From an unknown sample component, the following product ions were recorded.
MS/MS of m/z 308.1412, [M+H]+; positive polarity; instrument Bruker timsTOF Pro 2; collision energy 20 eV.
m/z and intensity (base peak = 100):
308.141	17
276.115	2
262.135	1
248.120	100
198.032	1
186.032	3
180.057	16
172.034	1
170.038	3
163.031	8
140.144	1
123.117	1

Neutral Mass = 307.1332
Precursor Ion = C15H19FN3O3+
Fragments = 248.120 C13H15FN3O+; 180.057 C8H7FN3O+; 163.031 C8H4FN2O+
Formula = C15H18FN3O3
Rdbe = 8
Groups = ester, amide, methoxy, pyridine, imidazole, aryl fluoride
Smiles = COC(=O)C(NC(=O)c1nc2ccccn2c1F)C(C)(C)C
